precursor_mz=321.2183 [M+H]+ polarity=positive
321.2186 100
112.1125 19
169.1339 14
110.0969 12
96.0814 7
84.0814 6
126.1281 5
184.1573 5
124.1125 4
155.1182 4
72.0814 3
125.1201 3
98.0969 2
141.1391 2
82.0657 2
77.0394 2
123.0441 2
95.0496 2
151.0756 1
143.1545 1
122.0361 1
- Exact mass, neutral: 320.2100
- Which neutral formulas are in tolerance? C15H29FN2O4 (-0.4 ppm), C18H28N2O3 (+3.2 ppm), C12H29N6O2P (+6.4 ppm); 15 CHNOPSFCl formulas within 10 ppm
- Give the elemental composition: C18H28N2O3
- Fragment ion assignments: 169.1339 C9H17N2O+, 112.1125 C7H14N+, 110.0969 C7H12N+, 96.0814 C6H10N+, 84.0814 C5H10N+
- Candidate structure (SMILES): CCOc1ccccc1OCC(=O)NCC1CCCN(CC)C1
- MS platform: Bruker timsTOF Pro 2
- CE: stepped 20/40/60 eV
- CCS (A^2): 176.4
